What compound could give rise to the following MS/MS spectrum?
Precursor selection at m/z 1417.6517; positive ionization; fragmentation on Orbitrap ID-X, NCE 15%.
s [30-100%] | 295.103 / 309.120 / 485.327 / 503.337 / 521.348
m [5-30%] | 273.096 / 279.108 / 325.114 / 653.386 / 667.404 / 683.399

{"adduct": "[M+H]+", "fragments": "325.114 C12H21O10+, 309.120 C12H21O9+, 295.103 C11H19O9+, 279.108 C11H19O8+", "formula": "C64H104O34", "np_class": "Terpenoids > Triterpenoids > Oleanane triterpenoids", "smiles": "CC1OC(OC2C(OC(=O)C34CCC(C)(C)CC3C3=CCC5C6(C)CC(O)C(OC7OC(COC8OC(COC9OC(CO)C(O)C(O)C9O)C(O)C(O)C8O)C(O)C(O)C7O)C(CO)(CO)C6CCC5(C)C3(C)CC4O)OCC(O)C2O)C(O)C(O)C1OC1OCC(O)C(O)C1O", "name": "Deapi-platycoside E"}
